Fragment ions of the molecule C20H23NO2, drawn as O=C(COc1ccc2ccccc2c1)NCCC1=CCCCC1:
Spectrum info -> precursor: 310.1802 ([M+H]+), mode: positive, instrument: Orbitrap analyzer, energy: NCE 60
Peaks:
[42.0336, 10%] [C2H4N+]; [55.0540, 4%] [C4H7+]; [67.0539, 100%] [C5H7+]; [79.0540, 2%] [C6H7+]; [81.0695, 8%] [C6H9+]; [91.0538, 3%] [C7H7+]; [109.1009, 23%] [C8H13+]; [129.0696, 44%] [C10H9+]; [131.0853, 3%] [C10H11+]; [144.0568, 4%] [C10H8O+]; [145.0646, 31%] [C10H9O+]; [157.0646, 55%] [C11H9O+]; [185.0596, 6%] [C12H9O2+]
